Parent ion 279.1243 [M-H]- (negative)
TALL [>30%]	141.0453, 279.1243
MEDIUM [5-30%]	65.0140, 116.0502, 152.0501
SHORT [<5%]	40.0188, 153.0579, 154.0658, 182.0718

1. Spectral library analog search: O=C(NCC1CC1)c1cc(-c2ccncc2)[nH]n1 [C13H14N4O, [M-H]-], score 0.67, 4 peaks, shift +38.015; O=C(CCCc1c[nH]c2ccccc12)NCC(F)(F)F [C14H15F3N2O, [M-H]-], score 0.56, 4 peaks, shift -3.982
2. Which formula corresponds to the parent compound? C16H16N4O
3. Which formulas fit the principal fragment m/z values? 182.0718 C11H8N3-; 116.0502 C8H6N-; 65.0140 C3HN2-
4. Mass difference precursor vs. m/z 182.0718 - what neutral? C5H7NO
5. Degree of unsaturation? 11
6. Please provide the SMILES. O=C(NCC1CC1)c1cc(-c2c[nH]c3ccccc23)n[nH]1
7. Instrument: Orbitrap ID-X
8. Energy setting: merged NCE 20/45/60
